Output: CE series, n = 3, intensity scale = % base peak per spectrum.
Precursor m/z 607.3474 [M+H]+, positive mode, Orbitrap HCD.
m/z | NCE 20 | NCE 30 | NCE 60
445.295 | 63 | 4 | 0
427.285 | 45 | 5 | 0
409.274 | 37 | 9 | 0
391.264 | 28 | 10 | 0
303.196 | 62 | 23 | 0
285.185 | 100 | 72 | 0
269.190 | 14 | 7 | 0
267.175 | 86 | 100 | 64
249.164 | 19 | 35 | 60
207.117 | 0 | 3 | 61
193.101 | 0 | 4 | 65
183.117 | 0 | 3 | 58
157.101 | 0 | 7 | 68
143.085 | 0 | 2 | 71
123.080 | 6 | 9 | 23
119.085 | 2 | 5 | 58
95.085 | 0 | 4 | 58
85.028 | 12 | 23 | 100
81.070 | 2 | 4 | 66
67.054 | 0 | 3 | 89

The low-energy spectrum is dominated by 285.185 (C19H25O2+), the high-energy spectrum by 85.028 (C4H5O2+).
{"fragments": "445.295 C27H41O5+; 427.285 C27H39O4+; 409.274 C27H37O3+; 391.264 C27H35O2+; 303.196 C19H27O3+; 285.185 C19H25O2+; 269.190 C19H25O+; 267.175 C19H23O+", "formula": "C33H50O10", "class": "Lipids and lipid-like molecules > Steroids and steroid derivatives > Steroidal glycosides", "smiles": "C=C(CCC1=C(C)C2C(CC3C4CC=C5CC(O)CC(O)C5(C)C4C(O)CC32C)O1)COC1OC(CO)C(O)C(O)C1O", "name": "(1beta,3beta,9xi,11alpha,14xi)-1,3,11-Trihydroxyfurosta-5,20(22),25-trien-27-yl beta-D-glucopyranoside"}
